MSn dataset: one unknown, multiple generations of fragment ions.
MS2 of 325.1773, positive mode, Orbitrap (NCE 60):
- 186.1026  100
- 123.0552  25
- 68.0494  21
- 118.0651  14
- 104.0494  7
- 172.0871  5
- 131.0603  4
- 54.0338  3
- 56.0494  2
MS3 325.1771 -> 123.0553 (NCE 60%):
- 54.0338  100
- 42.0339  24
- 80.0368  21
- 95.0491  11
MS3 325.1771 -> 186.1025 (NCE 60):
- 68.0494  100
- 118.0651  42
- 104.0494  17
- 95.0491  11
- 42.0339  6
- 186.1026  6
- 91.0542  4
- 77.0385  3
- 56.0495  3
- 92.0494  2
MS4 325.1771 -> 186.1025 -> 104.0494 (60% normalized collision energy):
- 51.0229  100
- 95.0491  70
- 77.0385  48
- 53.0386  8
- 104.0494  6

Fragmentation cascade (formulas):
C17H21N6O+ -(C11H14N4)-> C6H7N2O+
C17H21N6O+ -(C6H9N3O)-> C11H12N3+
1. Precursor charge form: [M+H]+
2. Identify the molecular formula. C17H20N6O
3. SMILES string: C(CNC(=O)c1cc(C)nn1C)c1nnc(-c2ccccc2)n1C
